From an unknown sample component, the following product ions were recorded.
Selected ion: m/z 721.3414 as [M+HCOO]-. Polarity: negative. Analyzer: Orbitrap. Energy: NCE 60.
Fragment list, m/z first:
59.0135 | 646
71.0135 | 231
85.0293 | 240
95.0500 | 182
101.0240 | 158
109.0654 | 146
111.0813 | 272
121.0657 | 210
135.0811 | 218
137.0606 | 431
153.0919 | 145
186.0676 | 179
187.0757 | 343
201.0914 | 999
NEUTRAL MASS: 676.3459
FORMULA: C36H52O12
RDBE: 11
NP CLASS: Terpenoids / Triterpenoids / Cucurbitane triterpenoids
GROUPS: ketone, alcohol, glycoside, steroid-type tetracycle
SMILES: CC(C)(O)C=CC(=O)C(C)(O)C1C(O)CC2(C)C3CC=C4C(C=C(OC5OC(CO)C(O)C(O)C5O)C(=O)C4(C)C)C3(C)C(=O)CC12C
NAME: Cucurbitacine I glucoside
MAIN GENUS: Citrullus
